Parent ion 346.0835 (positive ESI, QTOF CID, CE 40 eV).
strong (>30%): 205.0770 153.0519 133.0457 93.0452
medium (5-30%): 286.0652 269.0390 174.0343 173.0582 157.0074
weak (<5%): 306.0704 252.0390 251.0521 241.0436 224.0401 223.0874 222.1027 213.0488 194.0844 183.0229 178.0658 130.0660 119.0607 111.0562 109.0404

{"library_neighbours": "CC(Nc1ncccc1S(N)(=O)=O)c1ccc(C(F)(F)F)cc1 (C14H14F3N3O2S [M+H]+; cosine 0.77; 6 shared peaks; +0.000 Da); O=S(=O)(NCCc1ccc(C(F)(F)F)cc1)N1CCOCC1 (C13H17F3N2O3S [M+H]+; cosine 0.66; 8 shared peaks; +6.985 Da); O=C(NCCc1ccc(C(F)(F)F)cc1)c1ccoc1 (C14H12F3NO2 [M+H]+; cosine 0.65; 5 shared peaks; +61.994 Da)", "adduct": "[M+H]+", "formula": "C14H14F3N3O2S", "fragments": "286.0652 C14H12N3O2S+; 157.0074 C5H5N2O2S+; 93.0452 C5H5N2+", "smiles": "CC(Nc1ncccc1S(N)(=O)=O)c1ccccc1C(F)(F)F", "name": "2-({1-[2-(trifluoromethyl)phenyl]ethyl}amino)pyridine-3-sulfonamide"}
